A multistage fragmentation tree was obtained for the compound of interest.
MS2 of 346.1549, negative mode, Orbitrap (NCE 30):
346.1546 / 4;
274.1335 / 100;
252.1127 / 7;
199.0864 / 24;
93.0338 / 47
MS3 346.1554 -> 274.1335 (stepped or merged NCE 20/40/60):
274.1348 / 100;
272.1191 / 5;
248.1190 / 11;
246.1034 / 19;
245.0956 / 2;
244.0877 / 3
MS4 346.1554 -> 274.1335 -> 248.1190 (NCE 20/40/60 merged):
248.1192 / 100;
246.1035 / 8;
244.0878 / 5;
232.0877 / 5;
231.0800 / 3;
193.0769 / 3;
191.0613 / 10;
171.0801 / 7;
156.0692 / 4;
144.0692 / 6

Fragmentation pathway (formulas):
C21H20N3O2- -(C3H4O2)-> C18H16N3- -(C2H2)-> C16H14N3-
Ionized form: [M-H]-
Which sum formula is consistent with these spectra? C21H21N3O2
Propose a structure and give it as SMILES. CC(Oc1ccccc1)C(=O)Nc1cccc(-c2cnc3n2CCC3)c1
